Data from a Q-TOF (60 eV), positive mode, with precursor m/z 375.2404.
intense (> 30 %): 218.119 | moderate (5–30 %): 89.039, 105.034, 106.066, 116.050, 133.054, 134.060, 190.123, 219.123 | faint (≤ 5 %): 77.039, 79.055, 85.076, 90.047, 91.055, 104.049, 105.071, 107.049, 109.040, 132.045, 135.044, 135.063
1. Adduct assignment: [M+H]+
2. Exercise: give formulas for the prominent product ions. 218.119 C13H16NO2+; 190.123 C12H16NO+; 134.060 C8H8NO+; 116.050 C8H6N+; 107.049 C7H7O+; 106.066 C7H8N+; 105.034 C7H5O+; 89.039 C7H5+
3. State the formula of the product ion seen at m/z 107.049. C7H7O+
4. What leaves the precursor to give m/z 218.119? C7H15N3O
5. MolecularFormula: C20H30N4O3
6. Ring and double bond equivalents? 8
7. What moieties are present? amide; urea; benzene ring; piperazine
8. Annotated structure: CCNC(=O)N1CCN(C(=O)c2ccc(CNC(=O)C(C)(C)C)cc2)CC1
9. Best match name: 4-{4-[(2,2-dimethylpropanamido)methyl]benzoyl}-N-ethylpiperazine-1-carboxamide
